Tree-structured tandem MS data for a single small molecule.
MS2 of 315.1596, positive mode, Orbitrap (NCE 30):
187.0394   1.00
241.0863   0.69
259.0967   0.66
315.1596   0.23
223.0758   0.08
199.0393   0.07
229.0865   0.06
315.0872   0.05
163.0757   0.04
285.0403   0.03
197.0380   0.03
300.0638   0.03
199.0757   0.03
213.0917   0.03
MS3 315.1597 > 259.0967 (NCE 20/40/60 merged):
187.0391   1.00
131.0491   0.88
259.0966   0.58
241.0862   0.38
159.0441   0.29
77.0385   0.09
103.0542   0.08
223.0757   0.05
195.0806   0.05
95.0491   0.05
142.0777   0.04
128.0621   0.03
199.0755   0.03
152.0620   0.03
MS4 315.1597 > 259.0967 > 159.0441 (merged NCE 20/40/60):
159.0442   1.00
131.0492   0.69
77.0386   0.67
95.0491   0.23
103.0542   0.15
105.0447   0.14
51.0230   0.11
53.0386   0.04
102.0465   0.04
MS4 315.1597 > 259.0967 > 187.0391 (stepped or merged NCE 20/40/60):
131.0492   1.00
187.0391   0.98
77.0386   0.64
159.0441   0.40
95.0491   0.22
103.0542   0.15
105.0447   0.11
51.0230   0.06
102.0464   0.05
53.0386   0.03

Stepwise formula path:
C19H23O4+ -(C4H8)-> C15H15O4+ -(C5H8O2)-> C10H7O2+
C19H23O4+ -(C4H8)-> C15H15O4+ -(C4H8O)-> C11H7O3+
1. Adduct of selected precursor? [M+H]+
2. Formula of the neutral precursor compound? C19H22O4
3. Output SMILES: CC(C)=CCc1c2c(cc3ccc(=O)oc13)CC(C(C)(C)O)O2
